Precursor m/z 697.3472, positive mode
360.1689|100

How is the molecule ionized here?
[2M+Na]+
Molecular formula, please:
C20H23N3O2
Major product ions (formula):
360.1689 C20H23N3NaO2+
Instrument:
Bruker timsTOF Pro 2
Energy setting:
20 eV
Collision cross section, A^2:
267.8
